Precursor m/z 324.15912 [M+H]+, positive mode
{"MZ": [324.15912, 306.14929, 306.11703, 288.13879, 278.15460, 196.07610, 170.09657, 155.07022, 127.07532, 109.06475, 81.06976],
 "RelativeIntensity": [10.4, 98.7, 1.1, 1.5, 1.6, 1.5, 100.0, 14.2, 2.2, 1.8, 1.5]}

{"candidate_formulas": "C20H21NO3 (-0.9 ppm), C12H25N3O5S (+1.1 ppm), C12H23ClFN5O2 (-1.8 ppm), C14H22N5O2P (+2.3 ppm), C15H21F4NO2 (+3.1 ppm); 18 CHNOPSFCl formulas within 5 ppm", "formula": "C20H21NO3", "fragments": "306.14929 C20H20NO2+, 170.09657 C12H12N+, 155.07022 C8H11O3+", "groups": "carboxylic acid; amide; benzene ring", "smiles": "O=C(O)C1CCCCC1C(=O)Nc1ccccc1-c1ccccc1", "instrument": "Orbitrap ID-X", "collision_energy": "NCE 15"}
